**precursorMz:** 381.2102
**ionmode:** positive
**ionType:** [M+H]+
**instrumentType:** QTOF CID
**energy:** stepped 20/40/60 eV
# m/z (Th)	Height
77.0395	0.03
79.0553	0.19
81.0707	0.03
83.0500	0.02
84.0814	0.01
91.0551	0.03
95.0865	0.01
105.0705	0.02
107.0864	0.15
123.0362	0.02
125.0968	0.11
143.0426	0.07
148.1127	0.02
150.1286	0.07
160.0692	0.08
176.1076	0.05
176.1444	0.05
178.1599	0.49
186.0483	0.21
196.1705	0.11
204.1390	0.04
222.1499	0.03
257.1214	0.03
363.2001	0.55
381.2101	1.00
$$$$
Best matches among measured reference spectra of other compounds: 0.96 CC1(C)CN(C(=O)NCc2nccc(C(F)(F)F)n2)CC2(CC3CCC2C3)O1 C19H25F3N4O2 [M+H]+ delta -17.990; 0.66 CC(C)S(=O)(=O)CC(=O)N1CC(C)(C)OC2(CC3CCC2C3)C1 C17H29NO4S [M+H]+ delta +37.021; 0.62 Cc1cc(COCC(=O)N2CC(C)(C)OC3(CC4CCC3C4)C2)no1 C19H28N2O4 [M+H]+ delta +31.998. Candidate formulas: C14H32N6O2S2 (+0.3 ppm), C14H24N10O3 (-0.9 ppm), C19H26F2N4O2 (+1.4 ppm); 57 CHNOPSFCl formulas within 10 ppm. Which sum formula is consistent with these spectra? C19H26F2N4O2. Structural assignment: CC1(C)CN(C(=O)NCc2nccc(C(F)F)n2)CC2(CC3CCC2C3)O1.
